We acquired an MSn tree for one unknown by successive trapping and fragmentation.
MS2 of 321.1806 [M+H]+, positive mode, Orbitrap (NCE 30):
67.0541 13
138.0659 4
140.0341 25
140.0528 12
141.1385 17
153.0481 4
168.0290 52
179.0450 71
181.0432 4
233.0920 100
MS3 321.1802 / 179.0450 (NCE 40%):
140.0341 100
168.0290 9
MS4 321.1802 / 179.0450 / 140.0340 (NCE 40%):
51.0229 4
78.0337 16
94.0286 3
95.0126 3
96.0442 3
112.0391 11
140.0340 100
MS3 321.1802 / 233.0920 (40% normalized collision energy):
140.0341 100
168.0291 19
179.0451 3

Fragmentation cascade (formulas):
C17H25N2O4+, minus C9H18O gives C8H7N2O3+, minus C2HN gives C6H6NO3+
C17H25N2O4+, minus C5H12O gives C12H13N2O3+
1. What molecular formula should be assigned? C17H24N2O4
2. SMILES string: C1CC(OCCC(C)C)CCN1C(=O)c1ccc(C(=O)O)cn1
